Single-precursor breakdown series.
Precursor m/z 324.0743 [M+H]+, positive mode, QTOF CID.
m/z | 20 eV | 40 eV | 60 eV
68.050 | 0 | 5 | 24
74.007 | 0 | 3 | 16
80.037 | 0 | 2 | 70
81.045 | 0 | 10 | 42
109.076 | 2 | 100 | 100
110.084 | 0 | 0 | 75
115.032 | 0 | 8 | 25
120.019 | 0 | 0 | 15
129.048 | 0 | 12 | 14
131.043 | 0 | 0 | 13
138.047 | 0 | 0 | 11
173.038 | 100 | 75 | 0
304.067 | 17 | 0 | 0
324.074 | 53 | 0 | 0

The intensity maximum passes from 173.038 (C6H9N2O2S+) at low energy to 109.076 (C6H9N2+) at high energy.
Question: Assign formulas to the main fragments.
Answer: 304.067 C10H12F2N5O2S+; 173.038 C6H9N2O2S+; 129.048 C5H9N2S+; 115.032 C4H7N2S+; 109.076 C6H9N2+; 80.037 C4H4N2+
Question: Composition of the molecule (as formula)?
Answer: C10H12F3N5O2S
Question: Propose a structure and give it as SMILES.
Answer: CCn1cc(S(=O)(=O)Nc2c[nH]nc2C(F)(F)F)nc1C
Question: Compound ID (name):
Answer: 1-ethyl-2-methyl-N-[3-(trifluoromethyl)-1H-pyrazol-4-yl]-1H-imidazole-4-sulfonamide
